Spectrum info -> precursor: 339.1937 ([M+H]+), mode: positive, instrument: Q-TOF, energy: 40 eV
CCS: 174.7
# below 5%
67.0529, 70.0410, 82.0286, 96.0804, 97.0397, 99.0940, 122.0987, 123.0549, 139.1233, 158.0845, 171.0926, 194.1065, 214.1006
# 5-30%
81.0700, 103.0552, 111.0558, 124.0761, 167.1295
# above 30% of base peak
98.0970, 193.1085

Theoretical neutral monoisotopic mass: 338.1855
Assign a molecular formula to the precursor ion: C18H23N6O+
Determine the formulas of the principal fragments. 193.1085 C9H13N4O+; 98.0970 C6H12N+; 81.0700 C6H9+
Give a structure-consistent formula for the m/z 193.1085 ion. C9H13N4O+
Neutral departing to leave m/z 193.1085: C9H10N2
Which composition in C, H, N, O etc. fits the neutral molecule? C18H22N6O
Rings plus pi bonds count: 11
Structural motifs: nitrile; urea; benzene ring; piperidine
Suggested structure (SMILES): N#Cc1cccc(CCNC(=O)N2CCCC(Cn3ccnn3)C2)c1
